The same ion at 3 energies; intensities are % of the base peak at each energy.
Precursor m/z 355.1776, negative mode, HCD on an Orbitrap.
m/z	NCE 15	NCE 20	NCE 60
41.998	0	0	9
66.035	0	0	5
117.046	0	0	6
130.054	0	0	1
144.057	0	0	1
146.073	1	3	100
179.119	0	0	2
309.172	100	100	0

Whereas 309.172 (C18H21N4O-) is the most intense fragment under gentle conditions, 146.073 (C8H8N3-) prevails under harsh ones.
{"adduct": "[M+HCOO]-", "fragments": "309.172 C18H21N4O-, 146.073 C8H8N3-", "formula": "C18H22N4O", "smiles": "CC(C)CC(C(=O)NCc1nc2ccccc2[nH]1)n1cccc1"}
